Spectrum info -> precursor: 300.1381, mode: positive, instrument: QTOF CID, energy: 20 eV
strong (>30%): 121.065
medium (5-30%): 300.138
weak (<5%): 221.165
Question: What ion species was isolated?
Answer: [M+H]+
Question: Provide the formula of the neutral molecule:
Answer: C13H21N3O3S
Question: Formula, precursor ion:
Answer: C13H22N3O3S+
Question: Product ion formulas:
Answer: 121.065 C8H9O+
Question: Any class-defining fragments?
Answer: 121.065 = methoxybenzyl
Question: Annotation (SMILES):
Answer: COc1ccc(CN2CCCN(S(N)(=O)=O)CC2)cc1
